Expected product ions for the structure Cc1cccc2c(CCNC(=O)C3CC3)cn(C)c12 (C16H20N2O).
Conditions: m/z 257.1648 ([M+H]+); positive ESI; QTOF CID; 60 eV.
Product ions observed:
strong [30-100%]:
156.0815; 157.0889
medium [5-30%]:
115.0547; 130.0673; 91.0543; 129.0702; 142.0666; 116.0609
